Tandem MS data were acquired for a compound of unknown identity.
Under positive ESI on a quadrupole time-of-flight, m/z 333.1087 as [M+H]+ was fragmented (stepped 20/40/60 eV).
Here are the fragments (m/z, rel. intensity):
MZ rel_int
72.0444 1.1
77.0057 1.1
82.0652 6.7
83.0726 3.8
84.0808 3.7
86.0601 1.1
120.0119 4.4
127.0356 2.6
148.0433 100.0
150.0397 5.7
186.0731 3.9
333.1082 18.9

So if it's [M+H]+, the molecule itself is 333.1087 - 1.0073 = 332.1014 Da.
Elemental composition C14H18F2N2O3S (+2.4 ppm, RDBE 6), picked from 81 formulas within 10 ppm.
Interpreting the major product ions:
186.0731 C9H10F2NO+, loss of C5H9NO2S
148.0433 C5H10NO2S+, loss of C9H9F2NO
120.0119 C3H6NO2S+, loss of C11H13F2NO
84.0808 C5H10N+, loss of C9H9F2NO3S
83.0726 C5H9N+, loss of C9H10F2NO3S
82.0652 C5H8N+, loss of C9H11F2NO3S
The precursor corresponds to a C14H18F2N2O3S species with structure CN1CCS(=O)(=O)CC1CC(=O)NCc1cc(F)ccc1F.
